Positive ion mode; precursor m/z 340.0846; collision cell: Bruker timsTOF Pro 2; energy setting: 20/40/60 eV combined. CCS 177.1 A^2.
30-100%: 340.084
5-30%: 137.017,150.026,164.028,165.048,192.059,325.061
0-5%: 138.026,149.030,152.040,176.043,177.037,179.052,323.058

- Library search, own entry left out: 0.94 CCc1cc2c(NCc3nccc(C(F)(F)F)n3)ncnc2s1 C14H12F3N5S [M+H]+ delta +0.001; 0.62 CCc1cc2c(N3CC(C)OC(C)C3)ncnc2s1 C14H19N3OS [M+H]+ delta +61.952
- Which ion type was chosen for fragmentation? [M+H]+
- Neutral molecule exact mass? 339.0766
- Give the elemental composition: C14H12F3N5S
- Parent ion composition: C14H13F3N5S+
- Canonical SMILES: CCc1cc2c(NCc3ncc(C(F)(F)F)cn3)ncnc2s1
